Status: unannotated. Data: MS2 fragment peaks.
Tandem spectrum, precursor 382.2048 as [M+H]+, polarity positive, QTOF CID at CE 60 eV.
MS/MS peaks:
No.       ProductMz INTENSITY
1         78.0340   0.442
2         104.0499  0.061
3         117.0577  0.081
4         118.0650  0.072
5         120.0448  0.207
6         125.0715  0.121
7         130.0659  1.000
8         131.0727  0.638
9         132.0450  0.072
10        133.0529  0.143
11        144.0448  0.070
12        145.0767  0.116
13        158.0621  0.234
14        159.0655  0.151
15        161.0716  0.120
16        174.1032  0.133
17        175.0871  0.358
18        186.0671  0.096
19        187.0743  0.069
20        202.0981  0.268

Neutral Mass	381.1965
Precursor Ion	C21H25FN5O+
Formula	C21H24FN5O
Rdbe	12
Smiles	C1CN(Cc2c(C)nn(C)c2Oc2cccnc2)CCN1c1ccccc1F
